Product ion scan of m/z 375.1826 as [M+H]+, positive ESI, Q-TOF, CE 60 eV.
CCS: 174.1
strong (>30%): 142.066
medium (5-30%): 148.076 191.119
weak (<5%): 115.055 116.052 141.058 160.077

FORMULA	C22H22N4O2
SMILES	O=C(NCc1cccc2cccnc12)N1CC2CC(C1)c1cccc(=O)n1C2
